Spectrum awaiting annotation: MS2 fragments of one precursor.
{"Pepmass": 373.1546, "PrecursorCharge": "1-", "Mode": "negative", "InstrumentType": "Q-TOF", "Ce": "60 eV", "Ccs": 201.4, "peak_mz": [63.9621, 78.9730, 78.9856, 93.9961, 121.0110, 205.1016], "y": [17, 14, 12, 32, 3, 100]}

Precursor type [M-H]-; M(neutral) = 373.1546 + 1.0073 = 374.1619 Da.
Mass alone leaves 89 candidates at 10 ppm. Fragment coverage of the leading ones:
C13H28F2N4O2S2 -0.8 ppm, 100%
C10H27ClN8O3S +0.9 ppm, 98%
C15H26N4O5S -1.4 ppm, 100%
C15H29ClF2N2O2S +3.3 ppm, 100%
Coverage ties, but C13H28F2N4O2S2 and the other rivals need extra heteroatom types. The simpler C15H26N4O5S is right (-1.4 ppm; RDBE 5).
Main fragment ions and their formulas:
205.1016 C8H17N2O2S-, loss of C7H8N2O3
93.9961 CH4NO2S-, loss of C14H21N3O3
78.9856 CH3O2S-, loss of C14H22N4O3
78.9730 HNO2S-, loss of C15H24N3O3
63.9621 O2S-, loss of C15H25N4O3
What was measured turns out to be CS(=O)(=O)NCCC1CCCCN1C(=O)NCCN1C(=O)CCC1=O, i.e. C15H26N4O5S.
